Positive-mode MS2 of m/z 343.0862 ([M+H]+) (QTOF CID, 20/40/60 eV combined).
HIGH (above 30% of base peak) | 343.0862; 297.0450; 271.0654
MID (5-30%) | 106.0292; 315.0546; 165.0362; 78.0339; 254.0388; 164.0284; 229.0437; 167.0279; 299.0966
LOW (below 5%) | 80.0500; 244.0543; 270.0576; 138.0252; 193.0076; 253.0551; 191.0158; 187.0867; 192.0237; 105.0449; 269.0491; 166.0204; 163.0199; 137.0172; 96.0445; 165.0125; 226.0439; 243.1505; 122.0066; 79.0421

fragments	315.0546 C14H11N4O3S+, 297.0450 C14H9N4O2S+, 271.0654 C13H11N4OS+, 254.0388 C13H8N3OS+, 167.0279 C7H7N2OS+, 164.0284 C7H6N3S+, 106.0292 C6H4NO+, 78.0339 C5H4N+
formula	C16H14N4O3S
rdbe	12
groups	amide; carbamate; benzene ring; pyridine; thiazole
smiles	CCOC(=O)Nc1nc2ccc(NC(=O)c3cccnc3)cc2s1
name	ethyl N-[6-(pyridine-3-amido)-1,3-benzothiazol-2-yl]carbamate
